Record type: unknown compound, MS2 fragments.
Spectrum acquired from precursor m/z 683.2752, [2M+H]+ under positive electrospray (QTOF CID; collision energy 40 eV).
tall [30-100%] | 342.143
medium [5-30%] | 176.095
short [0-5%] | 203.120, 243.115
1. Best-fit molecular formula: C16H18F3N3O2
2. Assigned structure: O=C1CCCc2cc(NC3CCN(CC(F)(F)F)C3=O)ccc2N1
